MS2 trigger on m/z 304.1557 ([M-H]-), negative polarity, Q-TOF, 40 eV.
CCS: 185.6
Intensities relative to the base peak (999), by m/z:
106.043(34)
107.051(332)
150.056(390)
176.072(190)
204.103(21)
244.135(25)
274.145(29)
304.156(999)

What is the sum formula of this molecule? C17H23NO4
What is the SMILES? Cc1ccc(C(=O)NC2CCOC3(CCOCC3)C2)cc1O
